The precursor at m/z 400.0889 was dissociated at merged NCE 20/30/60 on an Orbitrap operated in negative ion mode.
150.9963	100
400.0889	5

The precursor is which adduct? [M-H]-
Computed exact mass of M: 401.0965
Deduce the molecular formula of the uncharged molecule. C20H20ClN3O2S
Write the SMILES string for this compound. O=C(NCCn1cnc2ccsc2c1=O)C1(c2ccc(Cl)cc2)CCCC1
